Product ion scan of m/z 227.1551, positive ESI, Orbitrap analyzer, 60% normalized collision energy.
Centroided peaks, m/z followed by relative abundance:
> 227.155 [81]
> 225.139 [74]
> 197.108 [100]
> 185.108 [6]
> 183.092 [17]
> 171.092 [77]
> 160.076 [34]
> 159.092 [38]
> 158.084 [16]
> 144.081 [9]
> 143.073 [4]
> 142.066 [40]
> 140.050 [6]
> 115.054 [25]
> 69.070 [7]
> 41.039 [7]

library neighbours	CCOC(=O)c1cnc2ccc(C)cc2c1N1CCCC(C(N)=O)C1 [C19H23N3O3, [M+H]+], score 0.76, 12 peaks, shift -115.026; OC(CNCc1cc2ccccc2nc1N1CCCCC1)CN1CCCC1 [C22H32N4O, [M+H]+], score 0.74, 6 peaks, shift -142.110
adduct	[M+H]+
candidate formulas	C12H19FN2O (-1.4 ppm), C15H18N2 (+3.6 ppm), C14H23Cl (-4.4 ppm)
formula	C15H18N2
fragments	197.108 C13H13N2+; 183.092 C12H11N2+; 171.092 C11H11N2+; 159.092 C10H11N2+; 158.084 C10H10N2+; 144.081 C10H10N+; 142.066 C10H8N+; 69.070 C5H9+
class	Aminoquinolines and derivatives
groups	benzene ring, pyridine, piperidine
smiles	c1cccc2c(C)cc(N3CCCCC3)nc12
